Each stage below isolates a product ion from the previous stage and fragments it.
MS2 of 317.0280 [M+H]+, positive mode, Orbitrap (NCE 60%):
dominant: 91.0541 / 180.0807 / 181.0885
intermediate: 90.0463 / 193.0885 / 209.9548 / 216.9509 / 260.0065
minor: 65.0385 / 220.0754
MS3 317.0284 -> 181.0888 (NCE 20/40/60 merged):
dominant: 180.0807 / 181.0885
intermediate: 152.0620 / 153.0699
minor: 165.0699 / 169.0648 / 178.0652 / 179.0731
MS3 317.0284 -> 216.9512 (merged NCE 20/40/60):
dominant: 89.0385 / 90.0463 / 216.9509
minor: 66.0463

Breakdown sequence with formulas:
C15H14BrN2O+ -(C2H3BrNO)-> C13H11N+
1. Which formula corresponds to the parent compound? C15H13BrN2O
2. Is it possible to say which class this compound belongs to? Carboxylic acids and derivatives / Amino acids, peptides, and analogues
3. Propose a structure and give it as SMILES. O=C1CNC(c2ccccc2)c2cc(Br)ccc2N1
